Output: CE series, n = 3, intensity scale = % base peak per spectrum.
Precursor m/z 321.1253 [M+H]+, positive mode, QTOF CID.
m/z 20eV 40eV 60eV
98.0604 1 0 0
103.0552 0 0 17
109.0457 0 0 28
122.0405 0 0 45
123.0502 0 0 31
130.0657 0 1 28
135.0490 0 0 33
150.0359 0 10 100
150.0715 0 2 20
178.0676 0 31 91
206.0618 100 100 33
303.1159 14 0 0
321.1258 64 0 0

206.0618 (C11H9FNO2+) is most intense at low collision energy but is overtaken by 150.0359 (C8H5FNO+) at high collision energy.
Fragments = 303.1159 C16H16FN2O3+, 206.0618 C11H9FNO2+, 178.0676 C10H9FNO+, 150.0715 C9H9FN+, 150.0359 C8H5FNO+, 135.0490 C8H6FN+, 130.0657 C9H8N+, 123.0502 C7H6FN+
Formula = C16H17FN2O4
Smiles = C1CN(C(=O)c2cc(N3CCCC3=O)ccc2F)CC1C(=O)O
